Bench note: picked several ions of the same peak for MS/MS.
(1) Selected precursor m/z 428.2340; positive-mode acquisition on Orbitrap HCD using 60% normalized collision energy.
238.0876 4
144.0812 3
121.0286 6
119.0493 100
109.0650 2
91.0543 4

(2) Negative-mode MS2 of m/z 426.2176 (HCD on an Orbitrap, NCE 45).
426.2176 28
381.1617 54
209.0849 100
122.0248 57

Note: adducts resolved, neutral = 427.2267 from 428.2340 as [M+H]+, 427.2249 from 426.2176 as [M-H]-.
1. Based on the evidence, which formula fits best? C27H29N3O2
2. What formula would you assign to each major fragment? from the [M+H]+ precursor, 238.0876 C15H12NO2+; 119.0493 C8H7O+; 91.0543 C7H7+
3. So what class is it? Benzenoids > Benzene and substituted derivatives > Anilides
4. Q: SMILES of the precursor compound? Cc1ccccc1C(=O)Nc1ccc(C(=O)N2CCCC(N(C)C)c3ccccc32)cc1
5. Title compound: Mozavaptan
